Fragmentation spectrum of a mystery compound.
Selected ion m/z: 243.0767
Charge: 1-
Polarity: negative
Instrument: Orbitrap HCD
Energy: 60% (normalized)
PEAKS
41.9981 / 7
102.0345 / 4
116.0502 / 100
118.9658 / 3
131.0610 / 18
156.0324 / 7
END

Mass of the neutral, [M-H]- basis: 243.0767 + 1.0073 = 244.0840 Da
The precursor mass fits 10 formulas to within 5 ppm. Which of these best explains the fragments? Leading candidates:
C8H13ClN6O +0.2 ppm, 93%
C7H13N6O2P +0.9 ppm, 98%
C13H12N2O3 -3.3 ppm, 98%
Candidate C13H12N2O3 preferred (-3.3 ppm, RDBE 9); candidates such as C7H13N6O2P achieve the same coverage only with more heteroatom kinds.
Annotated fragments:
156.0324 C9H4N2O-, loss of C4H7O2
131.0610 C8H7N2-, loss of C5H4O3
116.0502 C8H6N-, loss of C5H5NO3
102.0345 C7H4N-, loss of C6H7NO3
41.9981 CNO-, loss of C12H11NO2; cyanate
Assigned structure OC(=O)C1CCC(=O)N1Cc1cccc(C#N)c1; molecular formula C13H12N2O3.
